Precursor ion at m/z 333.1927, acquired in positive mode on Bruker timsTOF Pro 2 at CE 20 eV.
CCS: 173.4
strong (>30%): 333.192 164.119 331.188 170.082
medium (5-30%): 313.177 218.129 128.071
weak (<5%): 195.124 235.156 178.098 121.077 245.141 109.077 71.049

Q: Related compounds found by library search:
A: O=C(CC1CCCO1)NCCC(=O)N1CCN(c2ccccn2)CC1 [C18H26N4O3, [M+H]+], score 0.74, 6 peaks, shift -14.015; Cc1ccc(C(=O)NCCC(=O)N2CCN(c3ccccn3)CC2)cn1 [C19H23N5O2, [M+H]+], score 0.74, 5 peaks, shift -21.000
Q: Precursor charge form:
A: [M+H]+
Q: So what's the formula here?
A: C17H24N4O3
Q: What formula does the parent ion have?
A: C17H25N4O3+
Q: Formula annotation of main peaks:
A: 235.156 C12H19N4O+; 218.129 C12H16N3O+; 178.098 C9H12N3O+; 170.082 C8H12NO3+; 164.119 C9H14N3+; 128.071 C6H10NO2+
Q: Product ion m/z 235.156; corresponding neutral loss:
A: C5H6O2
Q: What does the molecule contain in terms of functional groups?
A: amide, pyridine, piperazine
Q: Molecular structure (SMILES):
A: C1COC(C(=O)NCCC(=O)N2CCN(c3ccccn3)CC2)C1
